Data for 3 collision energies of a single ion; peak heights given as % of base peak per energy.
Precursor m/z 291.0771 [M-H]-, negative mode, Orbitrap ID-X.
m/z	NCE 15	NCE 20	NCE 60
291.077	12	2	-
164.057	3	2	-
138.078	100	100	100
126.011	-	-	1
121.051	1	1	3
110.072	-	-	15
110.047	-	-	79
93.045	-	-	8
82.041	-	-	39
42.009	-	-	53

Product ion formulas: 138.078 C5H8N5-; 110.047 C3H4N5-. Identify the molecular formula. C12H13ClN6O. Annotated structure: O=C(Nc1cccc(Cl)c1)NC1(c2nn[nH]n2)CCC1.
